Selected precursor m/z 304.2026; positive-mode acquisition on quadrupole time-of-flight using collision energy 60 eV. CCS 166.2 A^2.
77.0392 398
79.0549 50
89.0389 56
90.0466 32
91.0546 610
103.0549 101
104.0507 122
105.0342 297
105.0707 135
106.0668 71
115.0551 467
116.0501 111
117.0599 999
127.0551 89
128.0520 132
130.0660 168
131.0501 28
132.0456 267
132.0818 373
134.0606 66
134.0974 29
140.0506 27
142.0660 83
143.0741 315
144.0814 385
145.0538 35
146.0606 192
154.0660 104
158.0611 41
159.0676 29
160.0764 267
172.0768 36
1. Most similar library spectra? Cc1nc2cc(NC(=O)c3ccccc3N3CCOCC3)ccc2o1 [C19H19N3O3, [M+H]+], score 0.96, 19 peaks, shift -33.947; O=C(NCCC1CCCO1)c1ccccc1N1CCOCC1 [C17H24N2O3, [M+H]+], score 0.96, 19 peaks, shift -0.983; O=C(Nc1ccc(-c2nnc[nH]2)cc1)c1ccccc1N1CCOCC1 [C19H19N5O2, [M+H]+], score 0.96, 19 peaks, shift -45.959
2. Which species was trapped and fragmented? [M+H]+
3. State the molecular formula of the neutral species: C17H25N3O2
4. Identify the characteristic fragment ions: 105.0342 = benzoyl; 77.0392 = phenyl
5. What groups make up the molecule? amide; secondary amine; aniline nitrogen; benzene ring; piperidine; morpholine
6. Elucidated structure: CNC1CCCN(C(=O)c2ccccc2N2CCOCC2)C1
7. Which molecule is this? N-methyl-1-[2-(morpholin-4-yl)benzoyl]piperidin-3-amine
